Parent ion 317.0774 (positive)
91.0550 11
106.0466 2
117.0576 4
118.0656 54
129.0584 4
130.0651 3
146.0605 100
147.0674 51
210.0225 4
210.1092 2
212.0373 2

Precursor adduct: [M+H]+. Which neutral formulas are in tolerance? C13H14F2N2O3S (+2.5 ppm), C13H17O7P (-3.4 ppm), C15H12F4O3 (-6.8 ppm); 72 CHNOPSFCl formulas within 10 ppm. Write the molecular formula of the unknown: C13H14F2N2O3S. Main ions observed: 210.0225 C9H8NO3S+, 147.0674 C9H9NO+, 146.0605 C9H8NO+, 130.0651 C9H8N+, 118.0656 C8H8N+, 117.0576 C8H7N+. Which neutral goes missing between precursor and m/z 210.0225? C4H7F2N. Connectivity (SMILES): O=C1NCCc2ccc(S(=O)(=O)N3CC(F)C(F)C3)cc21. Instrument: Bruker timsTOF Pro 2. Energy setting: 40 eV. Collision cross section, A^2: 164.7.
